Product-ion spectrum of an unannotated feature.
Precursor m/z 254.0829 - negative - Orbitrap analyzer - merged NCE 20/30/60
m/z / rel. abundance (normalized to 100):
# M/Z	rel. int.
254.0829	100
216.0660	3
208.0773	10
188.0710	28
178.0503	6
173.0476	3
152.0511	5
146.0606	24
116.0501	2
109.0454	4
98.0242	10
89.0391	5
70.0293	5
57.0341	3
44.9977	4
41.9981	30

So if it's [M-H]-, the molecule itself is 254.0829 + 1.0073 = 255.0902 Da.
Searched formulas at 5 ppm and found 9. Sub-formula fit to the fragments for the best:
C8H19ClN3O2P -0.6 ppm, 89%
C12H14FNO4 -2.0 ppm, 98%
C6H15FN5O3P +2.0 ppm, 90%
C12H14FNO4 explains the most fragment signal, so it is taken as the formula (-2.0 ppm, 6 rings plus double bonds).
MS2 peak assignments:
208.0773 C11H11FNO2-, loss of formic acid (or H2O + CO) (CH2O2)
188.0710 C11H10NO2-, loss of CH3FO2
146.0606 C9H8NO-, loss of C3H5FO3
98.0242 C4H4NO2-, loss of C8H9FO2
89.0391 C7H5-, loss of C5H8FNO4
70.0293 C3H4NO-, loss of C9H9FO3
41.9981 CNO-, loss of C11H13FO3; cyanate
Structure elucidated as C(C)(O)(CNC(=O)c1cc(C)ccc1F)C(=O)O; its formula is C12H14FNO4.
